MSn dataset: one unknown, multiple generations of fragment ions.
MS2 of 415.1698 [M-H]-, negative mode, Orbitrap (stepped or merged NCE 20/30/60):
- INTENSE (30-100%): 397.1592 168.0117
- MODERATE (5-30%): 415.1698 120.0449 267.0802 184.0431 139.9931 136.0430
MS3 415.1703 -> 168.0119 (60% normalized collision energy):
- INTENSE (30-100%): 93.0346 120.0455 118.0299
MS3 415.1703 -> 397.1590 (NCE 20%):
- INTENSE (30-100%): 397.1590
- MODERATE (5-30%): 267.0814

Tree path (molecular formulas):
C22H27N2O4S- -(C15H21NO2)-> C7H6NO2S-
C22H27N2O4S- -(H2O)-> C22H25N2O3S-
{"formula": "C22H28N2O4S", "name": "N-{[4-(diethylsulfamoyl)phenyl]methyl}-2-hydroxy-1,2,3,4-tetrahydronaphthalene-2-carboxamide", "smiles": "CCN(CC)S(=O)(=O)c1ccc(CNC(=O)C2(O)CCc3ccccc3C2)cc1"}
